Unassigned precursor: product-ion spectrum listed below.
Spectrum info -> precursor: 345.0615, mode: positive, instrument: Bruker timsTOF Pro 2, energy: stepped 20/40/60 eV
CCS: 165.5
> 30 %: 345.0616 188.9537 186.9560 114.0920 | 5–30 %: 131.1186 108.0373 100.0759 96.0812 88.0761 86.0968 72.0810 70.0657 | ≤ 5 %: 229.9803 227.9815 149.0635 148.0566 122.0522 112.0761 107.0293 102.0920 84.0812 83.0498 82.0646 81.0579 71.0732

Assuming [M+H]+, what neutral mass results? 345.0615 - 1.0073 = 344.0542 Da.
Allowing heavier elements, C14H18BrFN2O2 fits at +1.9 ppm (RDBE 6).
Fragment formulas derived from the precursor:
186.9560 C7H5BrF+, loss of C7H14N2O2
131.1186 C6H15N2O+, loss of C8H4BrFO
114.0920 C6H12NO+, loss of C8H7BrFNO
108.0373 C7H5F+, loss of C7H14BrN2O2
88.0761 C4H10NO+, loss of C10H9BrFNO
86.0968 C5H12N+, loss of C9H7BrFNO2
70.0657 C4H8N+, loss of C10H11BrFNO2
Substructures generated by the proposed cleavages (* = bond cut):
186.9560 *Cc1ccc(F)c(Br)c1
131.1186 *NCC1CN(C)CCO1
114.0920 *CC1CN(C)CCO1
108.0373 *Cc1ccc(F)c(*)c1
Hit: 2-(3-bromo-4-fluorophenyl)-N-[(4-methylmorpholin-2-yl)methyl]acetamide, C14H18BrFN2O2, CN1CCOC(CNC(=O)Cc2ccc(F)c(Br)c2)C1
